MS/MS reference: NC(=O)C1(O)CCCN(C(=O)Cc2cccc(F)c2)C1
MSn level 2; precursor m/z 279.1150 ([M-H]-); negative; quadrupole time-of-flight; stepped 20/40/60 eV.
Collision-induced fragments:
143.0829:999[C6H11N2O2-] 135.0262:346[C8H4FO-] 98.0614:57[C5H8NO-] 279.1123:26[C14H16FN2O3-]
Ion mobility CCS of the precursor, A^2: 165.0
